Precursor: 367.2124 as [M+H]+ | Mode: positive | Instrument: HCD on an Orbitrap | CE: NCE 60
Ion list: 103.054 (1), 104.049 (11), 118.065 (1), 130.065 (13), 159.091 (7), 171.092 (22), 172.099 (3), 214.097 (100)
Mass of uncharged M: 366.2056. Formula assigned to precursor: C21H27N4O2+. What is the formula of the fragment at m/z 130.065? C9H8N+. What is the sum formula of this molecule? C21H26N4O2. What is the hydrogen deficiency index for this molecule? 11. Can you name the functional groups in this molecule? methoxy; urea; benzene ring; pyrrolidine; imidazole. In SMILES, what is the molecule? COC1C2CC3CN(C(=O)NCc4cnc(C)n4-c4ccccc4)C1C3C2.
